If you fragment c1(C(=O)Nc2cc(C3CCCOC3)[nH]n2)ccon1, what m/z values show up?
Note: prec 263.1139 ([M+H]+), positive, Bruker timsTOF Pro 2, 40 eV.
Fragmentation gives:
mzs: [176.0821, 122.0352, 245.1034, 227.0929, 148.0509, 96.0085, 133.0733, 215.0930, 173.0459, 199.0620, 106.0653, 194.0928]
intensities: [100, 61, 37, 25, 22, 14, 10, 10, 8, 7, 6, 6]
label: ["C9H10N3O+", "C5H4N3O+", "C12H13N4O2+", "C12H11N4O+", "C7H6N3O+", "C4H2NO2+", null, "C11H11N4O+", "C8H5N4O+", "C10H7N4O+", "C7H8N+", "C9H12N3O2+"]
